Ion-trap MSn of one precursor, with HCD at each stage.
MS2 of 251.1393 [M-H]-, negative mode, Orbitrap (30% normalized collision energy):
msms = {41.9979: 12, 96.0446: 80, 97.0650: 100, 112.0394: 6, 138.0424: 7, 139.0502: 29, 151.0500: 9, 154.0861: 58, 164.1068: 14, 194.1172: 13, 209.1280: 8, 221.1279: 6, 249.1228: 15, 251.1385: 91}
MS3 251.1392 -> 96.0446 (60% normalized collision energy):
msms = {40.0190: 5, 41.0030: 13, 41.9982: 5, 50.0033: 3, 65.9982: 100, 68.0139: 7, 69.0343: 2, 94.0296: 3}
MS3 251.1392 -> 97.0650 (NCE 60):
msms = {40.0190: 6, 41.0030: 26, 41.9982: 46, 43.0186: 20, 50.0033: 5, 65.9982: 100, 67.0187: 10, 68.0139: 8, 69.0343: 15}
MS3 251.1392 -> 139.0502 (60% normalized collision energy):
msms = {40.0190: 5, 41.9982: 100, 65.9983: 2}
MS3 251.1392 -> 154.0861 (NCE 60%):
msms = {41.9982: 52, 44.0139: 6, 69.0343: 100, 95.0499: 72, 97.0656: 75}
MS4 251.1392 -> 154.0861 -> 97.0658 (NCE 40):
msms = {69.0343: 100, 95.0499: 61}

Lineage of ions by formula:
C13H19N2O3- -(C8H13NO2)-> C5H6NO-
C13H19N2O3- -(C7H10N2O2)-> C6H9O-
C13H19N2O3- -(C7H12O)-> C6H7N2O2-
C13H19N2O3- -(C5H7NO)-> C8H12NO2- -(C2H3NO)-> C6H9O-
FORMULA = C13H20N2O3
SMILES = Cc1noc(C)c1C(=O)NCC1(CO)CCCC1
